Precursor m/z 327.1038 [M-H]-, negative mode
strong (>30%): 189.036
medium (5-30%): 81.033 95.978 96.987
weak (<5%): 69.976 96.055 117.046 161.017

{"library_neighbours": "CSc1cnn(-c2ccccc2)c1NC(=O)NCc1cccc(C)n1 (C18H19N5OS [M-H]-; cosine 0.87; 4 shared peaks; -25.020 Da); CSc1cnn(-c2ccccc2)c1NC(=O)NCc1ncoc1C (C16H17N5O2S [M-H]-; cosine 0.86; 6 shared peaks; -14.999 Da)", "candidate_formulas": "C9H15F3N6O4 (+1.2 ppm), C15H16N6OS (+1.4 ppm), C11H21FN2O6S (+2.0 ppm), C14H18ClFN4O2 (+2.6 ppm), C10H22FN4O3PS (-7.2 ppm); 65 CHNOPSFCl formulas within 10 ppm", "formula": "C15H16N6OS", "rdbe": "11", "smiles": "Cn1ccc(NC(=O)Nc2c(SC)cnn2-c2ccccc2)n1", "name": "1-(1-methyl-1H-pyrazol-3-yl)-3-[4-(methylsulfanyl)-1-phenyl-1H-pyrazol-5-yl]urea", "instrument": "Bruker timsTOF Pro 2", "collision_energy": "40 eV", "ccs": "180.8"}
